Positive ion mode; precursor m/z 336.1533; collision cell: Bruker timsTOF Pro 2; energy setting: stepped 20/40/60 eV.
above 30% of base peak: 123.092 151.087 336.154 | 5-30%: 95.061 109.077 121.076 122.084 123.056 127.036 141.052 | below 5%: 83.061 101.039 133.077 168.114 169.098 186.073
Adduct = [M+H]+
Neutral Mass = 335.1445
Fragments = 186.073 C9H10F2NO+, 151.087 C8H11N2O+, 141.052 C8H7F2+, 127.036 C7H5F2+, 122.084 C7H10N2+, 121.076 C7H9N2+, 109.077 C6H9N2+, 95.061 C5H7N2+
Formula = C17H19F2N3O2
Rdbe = 9
Groups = amide; benzene ring; imidazole; aryl fluoride
Smiles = Cc1c[nH]c(C2(NC(=O)CCc3ccc(F)cc3F)CCOC2)n1
